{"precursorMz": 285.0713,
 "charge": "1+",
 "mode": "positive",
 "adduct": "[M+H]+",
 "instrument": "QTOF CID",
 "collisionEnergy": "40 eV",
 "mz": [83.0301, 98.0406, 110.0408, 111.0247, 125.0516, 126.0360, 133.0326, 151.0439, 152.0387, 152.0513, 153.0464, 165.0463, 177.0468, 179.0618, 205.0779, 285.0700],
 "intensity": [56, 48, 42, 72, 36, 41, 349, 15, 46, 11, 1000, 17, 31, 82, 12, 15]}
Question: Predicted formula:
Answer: C12H13FN2O3S
Question: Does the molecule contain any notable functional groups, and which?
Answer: sulfone, benzene ring, aryl fluoride
Question: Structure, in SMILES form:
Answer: C1(C)CS(=O)(=O)CC1Nc1nc2ccc(F)cc2o1
Question: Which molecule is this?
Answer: rac-(3R,4S)-3-[(6-fluoro-1,3-benzoxazol-2-yl)amino]-4-methyl-1lambda6-thiolane-1,1-dione
